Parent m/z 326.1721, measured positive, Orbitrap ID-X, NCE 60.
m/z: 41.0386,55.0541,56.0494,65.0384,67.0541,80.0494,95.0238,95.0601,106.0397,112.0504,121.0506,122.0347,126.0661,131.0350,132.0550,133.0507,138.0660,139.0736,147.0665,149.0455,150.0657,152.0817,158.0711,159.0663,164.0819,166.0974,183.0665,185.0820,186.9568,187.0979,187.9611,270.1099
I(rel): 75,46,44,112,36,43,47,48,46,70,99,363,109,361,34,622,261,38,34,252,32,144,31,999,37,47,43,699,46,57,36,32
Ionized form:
[M+H]+
Formulas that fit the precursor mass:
C16H19N7O (-0.9 ppm), C18H22F3NO (-1.6 ppm), C14H28ClNO5 (-2.4 ppm); 15 CHNOPSFCl formulas within 5 ppm
Empirical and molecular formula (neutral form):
C16H19N7O
Which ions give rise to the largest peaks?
185.0820 C10H9N4+; 159.0663 C8H7N4+; 152.0817 C7H10N3O+; 138.0660 C6H8N3O+; 133.0507 C6H5N4+; 131.0350 C6H3N4+; 122.0347 C5H4N3O+; 65.0384 C5H5+
SMILES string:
C1CN(c2nccc(C#N)n2)CCC1c1nn(C)c(=O)n1C1CC1
